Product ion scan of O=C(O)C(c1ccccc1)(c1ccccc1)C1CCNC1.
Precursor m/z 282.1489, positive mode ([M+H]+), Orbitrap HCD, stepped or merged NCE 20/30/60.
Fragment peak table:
s (30-100%) at m/z 282.1489 236.1434 167.0855 129.0698 91.0541.
m (5-30%) at m/z 264.1382 195.0804 166.0779 165.0701 152.0621 128.0621 69.0572 68.0494.
w (0-5%) at m/z 207.1170 132.0807 105.0334.
